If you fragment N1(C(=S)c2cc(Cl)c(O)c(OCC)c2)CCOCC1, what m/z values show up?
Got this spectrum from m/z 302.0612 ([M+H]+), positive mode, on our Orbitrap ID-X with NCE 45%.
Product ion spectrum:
{m=214.9927 h=1000 / m=186.9612 h=709 / m=62.0182 h=477 / m=86.0055 h=108 / m=130.0317 h=80 / m=88.0753 h=67 / m=46.9948 h=62 / m=79.0208 h=52 / m=149.0119 h=39 / m=61.0103 h=39 / m=57.0696 h=38}
